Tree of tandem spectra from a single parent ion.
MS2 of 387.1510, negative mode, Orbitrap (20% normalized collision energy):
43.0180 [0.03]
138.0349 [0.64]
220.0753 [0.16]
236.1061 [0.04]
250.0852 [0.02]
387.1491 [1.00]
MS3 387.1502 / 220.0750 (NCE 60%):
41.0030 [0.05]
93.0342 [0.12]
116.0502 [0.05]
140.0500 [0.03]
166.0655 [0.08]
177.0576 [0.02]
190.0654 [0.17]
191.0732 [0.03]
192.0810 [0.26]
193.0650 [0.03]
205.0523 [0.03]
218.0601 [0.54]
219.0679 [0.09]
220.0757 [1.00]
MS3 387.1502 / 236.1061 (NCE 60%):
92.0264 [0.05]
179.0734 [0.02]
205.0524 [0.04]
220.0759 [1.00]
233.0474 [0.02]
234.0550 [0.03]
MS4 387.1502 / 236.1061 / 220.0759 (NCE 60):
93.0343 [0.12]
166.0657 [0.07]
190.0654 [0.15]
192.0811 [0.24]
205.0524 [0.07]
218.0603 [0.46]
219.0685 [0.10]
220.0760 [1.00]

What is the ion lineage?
C24H20FN2O2-, minus C9H10FNO gives C15H10NO-
Question: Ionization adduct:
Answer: [M-H]-
Question: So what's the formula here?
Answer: C24H21FN2O2
Question: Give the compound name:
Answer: 4-fluoro-N-[2-(1H-indol-3-yl)-2-(4-methoxyphenyl)ethyl]benzamide
Question: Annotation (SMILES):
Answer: COc1ccc(C(CNC(=O)c2ccc(F)cc2)c2c[nH]c3ccccc23)cc1
